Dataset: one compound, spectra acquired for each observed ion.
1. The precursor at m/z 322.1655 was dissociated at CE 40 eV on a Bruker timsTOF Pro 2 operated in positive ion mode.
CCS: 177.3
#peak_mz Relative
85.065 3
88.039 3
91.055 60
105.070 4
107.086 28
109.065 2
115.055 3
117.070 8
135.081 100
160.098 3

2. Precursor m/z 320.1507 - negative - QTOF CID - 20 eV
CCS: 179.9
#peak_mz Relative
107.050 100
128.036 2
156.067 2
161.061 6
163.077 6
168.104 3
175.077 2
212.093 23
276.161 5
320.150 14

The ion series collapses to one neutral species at 321.1582 from 322.1655 as [M+H]+, 321.1580 from 320.1507 as [M-H]-.
1. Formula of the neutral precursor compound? C17H23NO5
2. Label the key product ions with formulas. from the [M-H]- precursor, 276.161 C16H22NO3-; 212.093 C10H14NO4-; 163.077 C10H11O2-; 161.061 C10H9O2-; 107.050 C7H7O-
3. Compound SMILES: Cc1cccc(OC(C)C(=O)N(CC(=O)O)C2CCOCC2)c1
4. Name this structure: 2-[2-(3-methylphenoxy)-N-(oxan-4-yl)propanamido]acetic acid
